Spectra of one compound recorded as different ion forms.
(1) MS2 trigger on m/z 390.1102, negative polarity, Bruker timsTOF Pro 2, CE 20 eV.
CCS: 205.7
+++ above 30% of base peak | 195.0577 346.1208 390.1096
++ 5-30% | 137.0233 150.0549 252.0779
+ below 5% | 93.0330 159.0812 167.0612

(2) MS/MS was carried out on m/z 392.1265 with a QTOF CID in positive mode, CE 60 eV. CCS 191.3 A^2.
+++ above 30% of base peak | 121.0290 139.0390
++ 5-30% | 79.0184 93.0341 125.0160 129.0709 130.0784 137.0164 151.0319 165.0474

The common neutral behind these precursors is 391.1175 from 390.1102 as [M-H]-, 391.1192 from 392.1265 as [M+H]+.
{"formula": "C20H22ClNO5", "fragments": "from the [M+H]+ precursor, 139.0390 C7H7O3+, 137.0164 C8H6Cl+, 130.0784 C10H10+, 125.0160 C7H6Cl+, 121.0290 C7H5O2+", "smiles": "Cc1oc(CN(C)C(=O)C2(c3ccc(Cl)cc3)CCOCC2)cc1C(=O)O"}
